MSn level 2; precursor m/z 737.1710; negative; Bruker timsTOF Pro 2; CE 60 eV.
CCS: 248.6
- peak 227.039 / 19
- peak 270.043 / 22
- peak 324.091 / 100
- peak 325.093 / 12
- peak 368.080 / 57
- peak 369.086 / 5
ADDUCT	[2M-H]-
FORMULA	C19H16ClN3O3
FRAGMENTS	324.091 C18H15ClN3O-, 270.043 C14H9ClN3O-, 227.039 C13H8ClN2-
SMILES	C(=O)(O)C1CCN(C(=O)c2ccc3ncn(-c4ccc(Cl)cc4)c3c2)C1
